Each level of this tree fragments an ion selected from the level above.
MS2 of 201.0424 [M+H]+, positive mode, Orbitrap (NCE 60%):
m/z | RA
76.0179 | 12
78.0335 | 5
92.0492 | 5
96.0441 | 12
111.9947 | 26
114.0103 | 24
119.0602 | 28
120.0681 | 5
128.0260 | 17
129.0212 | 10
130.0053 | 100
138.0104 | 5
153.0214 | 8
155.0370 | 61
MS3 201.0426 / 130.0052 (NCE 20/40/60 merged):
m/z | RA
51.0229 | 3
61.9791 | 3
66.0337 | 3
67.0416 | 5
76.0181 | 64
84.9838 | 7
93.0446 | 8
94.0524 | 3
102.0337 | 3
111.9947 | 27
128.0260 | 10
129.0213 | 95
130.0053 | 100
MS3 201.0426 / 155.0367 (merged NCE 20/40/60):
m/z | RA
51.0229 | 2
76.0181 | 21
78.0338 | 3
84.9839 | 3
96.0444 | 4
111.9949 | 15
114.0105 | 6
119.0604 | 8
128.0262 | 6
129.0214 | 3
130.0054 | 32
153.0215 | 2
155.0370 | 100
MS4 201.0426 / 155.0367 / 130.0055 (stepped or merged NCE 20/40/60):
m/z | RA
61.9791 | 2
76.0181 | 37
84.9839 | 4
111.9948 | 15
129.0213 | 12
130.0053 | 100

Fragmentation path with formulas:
C8H10ClN2O2+, minus CH2O2 gives C7H8ClN2+
{"formula": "C8H9ClN2O2", "smiles": "CN(CC(=O)O)c1ccc(Cl)cn1"}
